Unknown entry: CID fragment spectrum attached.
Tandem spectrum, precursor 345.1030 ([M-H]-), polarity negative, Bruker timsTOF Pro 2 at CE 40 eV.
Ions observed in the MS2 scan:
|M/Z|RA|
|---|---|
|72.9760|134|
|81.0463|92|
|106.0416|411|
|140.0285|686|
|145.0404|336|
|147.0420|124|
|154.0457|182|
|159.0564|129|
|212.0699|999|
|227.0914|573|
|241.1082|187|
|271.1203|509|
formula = C16H18N4O3S
groups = amide; thioether; benzene ring; pyrimidine
smiles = c1(NC(=O)CSc2nc(C)cc(N)n2)ccc2c(c1)OCCCO2
